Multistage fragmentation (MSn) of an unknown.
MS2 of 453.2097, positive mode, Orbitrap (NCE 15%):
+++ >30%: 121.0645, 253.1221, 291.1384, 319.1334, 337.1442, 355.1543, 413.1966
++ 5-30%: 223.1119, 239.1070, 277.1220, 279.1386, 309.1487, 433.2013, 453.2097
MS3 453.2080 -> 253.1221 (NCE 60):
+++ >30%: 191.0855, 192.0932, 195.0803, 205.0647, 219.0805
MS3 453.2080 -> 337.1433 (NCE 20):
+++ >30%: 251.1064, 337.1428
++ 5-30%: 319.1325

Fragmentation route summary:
C24H31F2O6+ -(C7H14F2O4)-> C17H17O2+
C24H31F2O6+ -(C3H10F2O2)-> C21H21O4+
ADDUCT: [M+H]+
FORMULA: C24H30F2O6
CLASS: Lipids and lipid-like molecules > Steroids and steroid derivatives > Hydroxysteroids
SMILES: CC1(C)OC2CC3C4CC(F)C5=CC(=O)C=CC5(C)C4(F)C(O)CC3(C)C2(C(=O)CO)O1
NAME: Fluocinolone acetonide
